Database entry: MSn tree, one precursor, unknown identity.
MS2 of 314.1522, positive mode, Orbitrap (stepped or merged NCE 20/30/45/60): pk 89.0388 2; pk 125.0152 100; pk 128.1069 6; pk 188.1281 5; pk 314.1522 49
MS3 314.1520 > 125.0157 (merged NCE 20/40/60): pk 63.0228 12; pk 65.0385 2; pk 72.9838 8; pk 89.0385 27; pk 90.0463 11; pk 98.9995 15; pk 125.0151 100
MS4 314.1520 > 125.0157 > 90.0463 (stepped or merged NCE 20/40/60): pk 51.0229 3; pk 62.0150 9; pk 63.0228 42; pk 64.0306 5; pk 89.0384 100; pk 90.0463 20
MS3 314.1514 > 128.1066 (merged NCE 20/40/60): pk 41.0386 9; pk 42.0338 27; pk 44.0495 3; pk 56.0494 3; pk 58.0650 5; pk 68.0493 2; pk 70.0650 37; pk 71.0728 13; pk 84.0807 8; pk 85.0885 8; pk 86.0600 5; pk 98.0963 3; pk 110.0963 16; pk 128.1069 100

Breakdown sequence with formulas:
C16H25ClNO3+ -(C9H19NO3)-> C7H6Cl+ -(Cl)-> C7H6+
C16H25ClNO3+ -(C9H11ClO2)-> C7H14NO+
{"adduct": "[M+H]+", "formula": "C16H24ClNO3", "smiles": "CC1CN(CC(O)COCc2ccc(Cl)cc2)CC(C)O1"}
